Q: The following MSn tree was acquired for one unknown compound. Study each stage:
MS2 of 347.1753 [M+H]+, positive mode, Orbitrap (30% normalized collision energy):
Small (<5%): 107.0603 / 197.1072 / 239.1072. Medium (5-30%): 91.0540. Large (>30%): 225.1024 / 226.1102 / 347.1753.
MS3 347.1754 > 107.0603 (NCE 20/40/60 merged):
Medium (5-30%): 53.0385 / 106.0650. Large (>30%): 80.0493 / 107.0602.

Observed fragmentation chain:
C22H23N2O2+ -(C16H16O2)-> C6H7N2+
- Suggest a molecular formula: C22H22N2O2
- Identify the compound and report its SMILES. Cc1ccc(OCc2ccc(C(=O)NCc3cccnc3)cc2)cc1C
- Which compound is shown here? 4-[(3,4-dimethylphenoxy)methyl]-N-(pyridin-3-ylmethyl)benzamide
